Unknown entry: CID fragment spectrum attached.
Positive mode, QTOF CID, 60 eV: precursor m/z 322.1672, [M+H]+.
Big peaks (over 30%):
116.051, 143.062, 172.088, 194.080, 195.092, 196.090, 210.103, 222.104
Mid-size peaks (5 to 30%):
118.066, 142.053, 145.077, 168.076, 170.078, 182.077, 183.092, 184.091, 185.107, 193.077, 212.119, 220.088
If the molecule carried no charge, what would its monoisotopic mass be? 321.1590
Precursor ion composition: C18H20N5O+
MS2 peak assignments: 210.103 C13H12N3+, 196.090 C12H10N3+, 195.092 C13H11N2+, 193.077 C13H9N2+, 172.088 C10H10N3+, 145.077 C9H9N2+, 143.062 C9H7N2+, 116.051 C8H6N+
Which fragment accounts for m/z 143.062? C9H7N2+
From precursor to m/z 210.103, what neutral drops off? C5H8N2O
Q: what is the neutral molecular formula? C18H19N5O
Degrees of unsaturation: 12
What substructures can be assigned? aniline nitrogen, nitrile, pyridine, pyrrolidine
Please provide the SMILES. N#Cc1cc2c(nc1N1CCC(c3nc(C4CC4)no3)C1)CCC2
